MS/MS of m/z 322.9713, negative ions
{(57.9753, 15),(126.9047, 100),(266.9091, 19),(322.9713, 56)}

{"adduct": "[M-H]-", "formula": "C9H13IN2OS", "groups": "thioether, pyrimidine", "name": "2-(butylsulfanyl)-5-iodo-6-methyl-4-pyrimidinol", "smiles": "CCCCSc1nc(=O)c(I)c(C)[nH]1", "instrument": "Orbitrap ID-X", "collision_energy": "merged NCE 20/30/45/60"}
